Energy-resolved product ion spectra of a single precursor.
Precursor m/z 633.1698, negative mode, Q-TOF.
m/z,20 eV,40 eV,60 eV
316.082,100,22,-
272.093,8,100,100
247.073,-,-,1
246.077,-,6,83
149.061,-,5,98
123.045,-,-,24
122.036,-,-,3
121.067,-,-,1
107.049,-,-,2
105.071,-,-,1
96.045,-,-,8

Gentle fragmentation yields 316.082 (C16H14NO6-) as the main ion, while stronger fragmentation makes 272.093 (C15H14NO4-) the main ion.
{"adduct": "[2M-H]-", "fragments": "316.082 C16H14NO6-, 272.093 C15H14NO4-, 246.077 C13H12NO4-, 149.061 C9H9O2-, 123.045 C7H7O2-", "formula": "C16H15NO6", "smiles": "O=C(Cc1ccc2c(c1)OCCO2)NCc1ccc(C(=O)O)o1"}
